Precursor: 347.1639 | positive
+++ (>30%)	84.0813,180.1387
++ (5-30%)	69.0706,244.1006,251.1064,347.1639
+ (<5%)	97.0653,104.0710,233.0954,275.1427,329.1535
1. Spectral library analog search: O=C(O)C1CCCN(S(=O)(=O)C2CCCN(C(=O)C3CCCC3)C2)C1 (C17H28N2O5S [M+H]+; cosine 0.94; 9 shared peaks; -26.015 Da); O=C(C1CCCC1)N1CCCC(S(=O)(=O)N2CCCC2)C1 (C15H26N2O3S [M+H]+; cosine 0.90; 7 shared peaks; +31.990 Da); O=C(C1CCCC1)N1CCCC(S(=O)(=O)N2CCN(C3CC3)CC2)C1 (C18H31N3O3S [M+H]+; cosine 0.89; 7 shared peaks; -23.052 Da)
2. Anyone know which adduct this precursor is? [M+H]+
3. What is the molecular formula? C15H26N2O5S
4. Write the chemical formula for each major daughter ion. 329.1535 C15H25N2O4S+, 251.1064 C9H19N2O4S+, 244.1006 C11H18NO3S+, 180.1387 C11H18NO+, 104.0710 C4H10NO2+, 84.0813 C5H10N+, 69.0706 C5H9+
5. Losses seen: H2O (water) to 329.1535
6. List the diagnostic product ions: 84.0813 = tetrahydropyridinium (piperidine type)
7. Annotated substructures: carboxylic acid; amide; sulfonamide; piperidine
8. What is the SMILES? CN(CCC(=O)O)S(=O)(=O)C1CCCN(C(=O)C2CCCC2)C1
9. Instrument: Bruker timsTOF Pro 2
10. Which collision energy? 20/40/60 eV combined
11. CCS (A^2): 176.3
